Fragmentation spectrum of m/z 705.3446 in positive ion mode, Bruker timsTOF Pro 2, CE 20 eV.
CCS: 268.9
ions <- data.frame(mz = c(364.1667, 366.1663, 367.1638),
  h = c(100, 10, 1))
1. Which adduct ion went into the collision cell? [2M+Na]+
2. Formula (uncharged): C16H27N3O3S
3. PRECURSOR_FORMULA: C32H54N6NaO6S2+
